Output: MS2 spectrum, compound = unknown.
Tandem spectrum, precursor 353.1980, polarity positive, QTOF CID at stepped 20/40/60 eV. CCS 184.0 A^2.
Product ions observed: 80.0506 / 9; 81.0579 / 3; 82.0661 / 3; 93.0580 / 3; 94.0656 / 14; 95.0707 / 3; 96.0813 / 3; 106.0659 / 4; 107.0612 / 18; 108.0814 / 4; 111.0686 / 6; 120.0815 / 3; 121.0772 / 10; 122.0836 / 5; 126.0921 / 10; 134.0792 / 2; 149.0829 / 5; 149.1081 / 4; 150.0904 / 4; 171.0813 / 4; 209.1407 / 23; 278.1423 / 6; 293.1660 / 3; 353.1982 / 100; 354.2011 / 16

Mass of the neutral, [M+H]+ basis: 353.1980 - 1.0073 = 352.1907 Da
Tolerance 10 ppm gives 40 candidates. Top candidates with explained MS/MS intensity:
C17H25FN4O3 -1.0 ppm, 87%
C20H24N4O2 +2.3 ppm, 87%
C13H21FN10O +6.6 ppm, 89%
Tied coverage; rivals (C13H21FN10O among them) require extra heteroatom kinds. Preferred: C20H24N4O2, +2.3 ppm, RDBE 11.
Formulas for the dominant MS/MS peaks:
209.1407 C10H17N4O+, loss of C10H8O
126.0921 C7H12NO+, loss of C13H13N3O
122.0836 C7H10N2+, loss of C13H15N2O2
121.0772 C7H9N2+, loss of C13H16N2O2
107.0612 C6H7N2+, loss of C14H18N2O2
94.0656 C6H8N+, loss of C14H17N3O2
80.0506 C5H6N+, loss of C15H19N3O2
Cleaved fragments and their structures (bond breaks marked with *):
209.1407 *CCN1CC(OC)C(c2cn(C)nn2)C1
126.0921 *CCN1CC(*)C(OC)C1
Result: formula C20H24N4O2, SMILES COC1CN(CCOc2cccc3ccccc23)CC1c1cn(C)nn1
